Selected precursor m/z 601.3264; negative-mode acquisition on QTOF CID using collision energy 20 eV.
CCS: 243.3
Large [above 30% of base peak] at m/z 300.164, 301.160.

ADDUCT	[2M-H]-
NEUTRAL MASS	301.1678
FORMULA	C18H23NO3
